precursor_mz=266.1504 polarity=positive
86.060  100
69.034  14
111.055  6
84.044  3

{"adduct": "[M+H]+", "neutral_mass": "265.1426", "formula": "C13H19N3O3", "fragments": "111.055 C5H7N2O+, 86.060 C4H8NO+, 69.034 C4H5O+", "groups": "amide, morpholine", "smiles": "CC(C)c1nc(C2COCCN2C(=O)C2CC2)no1", "instrument": "Bruker timsTOF Pro 2", "collision_energy": "60 eV", "ccs": "158.5"}
